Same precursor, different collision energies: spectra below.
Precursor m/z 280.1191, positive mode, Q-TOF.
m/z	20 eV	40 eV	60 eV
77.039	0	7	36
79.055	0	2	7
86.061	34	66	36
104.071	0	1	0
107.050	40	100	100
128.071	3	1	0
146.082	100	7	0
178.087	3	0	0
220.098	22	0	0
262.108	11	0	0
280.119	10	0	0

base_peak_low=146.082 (C6H12NO3+); base_peak_high=107.050 (C7H7O+)
{"adduct": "[M+H]+", "fragments": "262.108 C14H16NO4+; 220.098 C12H14NO3+; 146.082 C6H12NO3+; 107.050 C7H7O+; 86.061 C4H8NO+; 77.039 C6H5+", "formula": "C14H17NO5", "smiles": "C1COCC(CC(=O)O)N1C(=O)Cc1ccc(O)cc1"}
